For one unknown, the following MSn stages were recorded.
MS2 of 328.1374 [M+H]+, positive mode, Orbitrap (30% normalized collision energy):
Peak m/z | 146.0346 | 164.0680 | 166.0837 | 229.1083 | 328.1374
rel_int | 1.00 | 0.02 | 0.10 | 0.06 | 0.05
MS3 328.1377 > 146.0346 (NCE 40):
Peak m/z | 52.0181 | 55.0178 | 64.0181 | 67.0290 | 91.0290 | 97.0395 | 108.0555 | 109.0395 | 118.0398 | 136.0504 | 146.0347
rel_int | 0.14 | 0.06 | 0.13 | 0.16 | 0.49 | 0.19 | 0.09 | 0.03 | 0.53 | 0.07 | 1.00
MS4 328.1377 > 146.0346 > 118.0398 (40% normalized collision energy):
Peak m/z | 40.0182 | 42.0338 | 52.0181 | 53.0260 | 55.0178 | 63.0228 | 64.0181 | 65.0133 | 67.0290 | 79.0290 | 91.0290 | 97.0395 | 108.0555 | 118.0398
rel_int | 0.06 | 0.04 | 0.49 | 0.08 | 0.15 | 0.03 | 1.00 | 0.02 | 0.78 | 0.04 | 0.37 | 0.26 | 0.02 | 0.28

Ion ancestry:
C14H17F3N5O+ -(C7H13F3N2)-> C7H4N3O+ -(CO)-> C6H4N3+
Molecular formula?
C14H16F3N5O
Which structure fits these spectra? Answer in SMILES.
O=C(NC1CCN(CC(F)(F)F)CC1)c1cnn2ccncc12
Which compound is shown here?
N-[1-(2,2,2-trifluoroethyl)piperidin-4-yl]pyrazolo[1,5-a]pyrazine-3-carboxamide
